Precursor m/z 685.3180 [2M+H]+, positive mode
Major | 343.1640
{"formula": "C17H21F3N2O2", "instrument": "Bruker timsTOF Pro 2", "collision_energy": "20 eV", "ccs": "239.8"}
